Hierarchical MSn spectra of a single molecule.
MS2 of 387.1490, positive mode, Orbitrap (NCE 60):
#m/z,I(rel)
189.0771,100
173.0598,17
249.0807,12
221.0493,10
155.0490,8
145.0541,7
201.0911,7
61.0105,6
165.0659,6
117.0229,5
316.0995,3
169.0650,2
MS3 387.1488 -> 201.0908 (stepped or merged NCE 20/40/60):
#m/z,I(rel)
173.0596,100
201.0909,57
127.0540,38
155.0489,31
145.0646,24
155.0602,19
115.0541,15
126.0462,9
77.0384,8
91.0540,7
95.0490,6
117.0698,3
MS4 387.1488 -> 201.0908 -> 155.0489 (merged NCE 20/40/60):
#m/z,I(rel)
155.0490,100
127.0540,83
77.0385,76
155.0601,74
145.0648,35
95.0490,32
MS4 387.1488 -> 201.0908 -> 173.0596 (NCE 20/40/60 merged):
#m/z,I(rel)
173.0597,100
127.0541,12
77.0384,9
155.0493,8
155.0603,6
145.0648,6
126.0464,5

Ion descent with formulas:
C19H23N4O3S+ -(C6H10N4OS)-> C13H13O2+ -(C2H6O)-> C11H7O+
C19H23N4O3S+ -(C6H10N4OS)-> C13H13O2+ -(C2H4)-> C11H9O2+
What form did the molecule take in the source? [M+H]+. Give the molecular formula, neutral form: C19H22N4O3S. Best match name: 9-(3-ethoxy-4-hydroxyphenyl)-2-(ethylsulfanyl)-5,6,7,9-tetrahydro[1,2,4]triazolo[5,1-b]quinazolin-8(4H)-one. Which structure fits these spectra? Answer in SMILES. CCOc1cc(C2C3=C(CCCC3=O)Nc3nc(SCC)nn32)ccc1O.
